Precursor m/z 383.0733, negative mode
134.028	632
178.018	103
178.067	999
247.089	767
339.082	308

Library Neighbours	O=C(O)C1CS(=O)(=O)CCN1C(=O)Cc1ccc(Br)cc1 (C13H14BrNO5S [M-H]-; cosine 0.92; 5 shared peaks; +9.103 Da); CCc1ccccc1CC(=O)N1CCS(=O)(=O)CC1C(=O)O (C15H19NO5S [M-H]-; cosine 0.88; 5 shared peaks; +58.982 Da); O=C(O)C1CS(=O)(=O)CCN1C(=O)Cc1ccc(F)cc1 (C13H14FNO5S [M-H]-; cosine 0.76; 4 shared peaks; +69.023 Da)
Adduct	[M-H]-
Candidate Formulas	C11H19Cl2FN8S (-2.3 ppm), C16H17FN2O6S (+3.8 ppm), C13H15F3N2O8 (+6.6 ppm); 191 CHNOPSFCl formulas within 10 ppm
Formula	C16H17FN2O6S
Smiles	c1(F)ccc(N2CCC(C(=O)N3CCS(=O)(=O)CC3C(=O)O)C2=O)cc1
Instrument	Bruker timsTOF Pro 2
Collision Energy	20 eV
Ccs	187.3
